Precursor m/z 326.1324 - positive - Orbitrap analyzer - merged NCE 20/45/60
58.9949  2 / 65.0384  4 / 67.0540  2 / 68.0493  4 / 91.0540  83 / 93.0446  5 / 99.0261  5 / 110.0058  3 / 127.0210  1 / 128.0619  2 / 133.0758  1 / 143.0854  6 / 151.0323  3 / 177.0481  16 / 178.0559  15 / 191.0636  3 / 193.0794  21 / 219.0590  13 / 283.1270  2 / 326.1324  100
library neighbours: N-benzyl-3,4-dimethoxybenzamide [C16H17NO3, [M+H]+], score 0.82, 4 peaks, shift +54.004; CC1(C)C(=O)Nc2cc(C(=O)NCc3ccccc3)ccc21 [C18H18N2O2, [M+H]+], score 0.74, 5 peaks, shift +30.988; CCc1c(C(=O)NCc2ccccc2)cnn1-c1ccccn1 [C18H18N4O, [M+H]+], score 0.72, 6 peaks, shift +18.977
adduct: [M+H]+
neutral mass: 325.1249
candidate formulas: C18H19N3OS (+0.7 ppm), C13H22F2NO4P (-1.0 ppm), C10H15N9O4 (+1.3 ppm), C9H20ClN7O4 (-4.3 ppm); 24 CHNOPSFCl formulas within 5 ppm
formula: C18H19N3OS
smiles: CC(C)c1nc(-n2cccc2)sc1C(=O)NCc1ccccc1
name: N-BENZYL-4-(PROPAN-2-YL)-2-(1H-PYRROL-1-YL)-1,3-THIAZOLE-5-CARBOXAMIDE
